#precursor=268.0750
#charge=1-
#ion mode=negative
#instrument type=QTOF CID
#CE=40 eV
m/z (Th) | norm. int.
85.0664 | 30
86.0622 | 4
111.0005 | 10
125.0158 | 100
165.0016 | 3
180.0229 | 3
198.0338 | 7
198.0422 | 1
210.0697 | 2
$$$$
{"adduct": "[M-H]-", "formula": "C13H16ClNO3", "smiles": "CC(C)C(=O)N(CC(=O)O)Cc1ccc(Cl)cc1"}
